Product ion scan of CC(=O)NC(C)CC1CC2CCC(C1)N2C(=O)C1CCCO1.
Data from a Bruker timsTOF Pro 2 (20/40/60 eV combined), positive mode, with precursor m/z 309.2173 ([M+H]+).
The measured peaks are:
71.049 (14), 77.039 (3), 79.054 (4), 86.060 (3), 91.054 (2), 93.070 (9), 107.086 (6), 110.097 (3), 135.117 (16), 152.144 (21), 194.155 (4), 211.181 (28), 250.181 (4), 267.206 (6), 281.222 (4), 309.218 (100)
Ion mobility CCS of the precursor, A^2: 170.1
